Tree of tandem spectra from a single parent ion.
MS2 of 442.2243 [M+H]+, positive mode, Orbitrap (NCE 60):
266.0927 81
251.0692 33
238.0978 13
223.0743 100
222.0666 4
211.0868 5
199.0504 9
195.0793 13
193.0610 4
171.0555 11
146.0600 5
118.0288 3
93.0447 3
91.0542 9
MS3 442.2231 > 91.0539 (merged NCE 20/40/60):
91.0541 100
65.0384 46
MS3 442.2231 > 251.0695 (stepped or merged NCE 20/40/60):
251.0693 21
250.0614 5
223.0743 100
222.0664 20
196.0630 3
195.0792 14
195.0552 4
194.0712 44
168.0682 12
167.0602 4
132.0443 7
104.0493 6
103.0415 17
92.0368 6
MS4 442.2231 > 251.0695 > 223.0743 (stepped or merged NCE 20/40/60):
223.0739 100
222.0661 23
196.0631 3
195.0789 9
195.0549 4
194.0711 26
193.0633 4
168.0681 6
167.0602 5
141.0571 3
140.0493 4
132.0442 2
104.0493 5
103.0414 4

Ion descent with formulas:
C26H28N5O2+ -(C19H21N5O2)-> C7H7+
C26H28N5O2+ -(C12H19N2)-> C14H9N3O2+ -(CO)-> C13H9N3O+
Q: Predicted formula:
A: C26H27N5O2
Q: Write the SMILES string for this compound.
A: COc1ccc(-n2ncc(C(=O)N3CCN(Cc4ccccc4)CC3)c2-n2cccc2)cc1
